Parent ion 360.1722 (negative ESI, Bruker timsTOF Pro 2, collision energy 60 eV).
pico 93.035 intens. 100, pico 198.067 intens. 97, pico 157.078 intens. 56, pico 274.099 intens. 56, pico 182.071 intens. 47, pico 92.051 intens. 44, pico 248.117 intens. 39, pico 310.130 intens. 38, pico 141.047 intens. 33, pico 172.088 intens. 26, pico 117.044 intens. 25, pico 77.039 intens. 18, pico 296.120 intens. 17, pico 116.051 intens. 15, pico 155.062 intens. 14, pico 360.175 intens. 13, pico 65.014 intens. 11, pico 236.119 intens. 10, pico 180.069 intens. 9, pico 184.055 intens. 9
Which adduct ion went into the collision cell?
[M-H]-
Q: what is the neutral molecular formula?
C22H23N3O2
Fragment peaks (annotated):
198.067 C11H8N3O-; 157.078 C10H9N2-; 93.035 C6H5O-
Structure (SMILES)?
C1COCCC1C(=O)Nc1cc(-c2ccc(C)cc2)nn1-c1ccccc1
